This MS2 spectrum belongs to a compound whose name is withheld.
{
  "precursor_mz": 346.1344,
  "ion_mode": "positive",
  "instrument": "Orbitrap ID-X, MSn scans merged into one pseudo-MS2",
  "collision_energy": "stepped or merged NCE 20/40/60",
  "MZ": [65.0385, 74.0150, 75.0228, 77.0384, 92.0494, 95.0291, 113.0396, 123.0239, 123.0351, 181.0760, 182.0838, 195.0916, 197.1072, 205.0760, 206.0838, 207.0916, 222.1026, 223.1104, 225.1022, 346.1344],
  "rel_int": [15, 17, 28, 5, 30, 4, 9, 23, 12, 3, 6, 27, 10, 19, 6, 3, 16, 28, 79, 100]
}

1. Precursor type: [M+H]+
2. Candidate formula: C21H16FN3O
3. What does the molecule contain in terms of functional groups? amide, benzene ring, imidazole, aryl fluoride
4. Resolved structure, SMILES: Cc1cc(-c2nc3ccccc3[nH]2)ccc1NC(=O)c1ccccc1F
